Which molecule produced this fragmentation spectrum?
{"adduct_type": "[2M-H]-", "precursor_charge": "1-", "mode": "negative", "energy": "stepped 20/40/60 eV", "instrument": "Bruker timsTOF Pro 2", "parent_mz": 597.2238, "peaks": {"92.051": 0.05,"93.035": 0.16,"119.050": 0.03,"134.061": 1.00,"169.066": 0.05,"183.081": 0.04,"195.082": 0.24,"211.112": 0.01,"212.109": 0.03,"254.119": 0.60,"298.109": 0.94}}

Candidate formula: C17H17NO4
Give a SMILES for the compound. CC(NC(=O)CC(=O)O)c1ccccc1Oc1ccccc1
